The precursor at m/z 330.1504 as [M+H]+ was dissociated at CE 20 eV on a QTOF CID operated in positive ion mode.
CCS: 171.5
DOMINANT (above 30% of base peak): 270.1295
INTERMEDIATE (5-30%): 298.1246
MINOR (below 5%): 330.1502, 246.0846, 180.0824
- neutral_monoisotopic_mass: 329.1427
- Which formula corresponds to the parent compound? C19H20FNO3
- Substructure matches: amide, methoxy, benzene ring, morpholine, aryl fluoride
- SMILES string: c1ccccc1C(OC)C(=O)N1CCOC(c2cccc(F)c2)C1
